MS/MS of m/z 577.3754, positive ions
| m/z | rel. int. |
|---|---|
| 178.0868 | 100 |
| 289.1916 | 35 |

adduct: [2M+H]+
formula: C17H24N2O2
rdbe: 7
smiles: COc1ccc(CNC2CC3CCC2C3)cc1NC(C)=O
instrument: Bruker timsTOF Pro 2
collision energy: 40 eV
ccs: 231.7
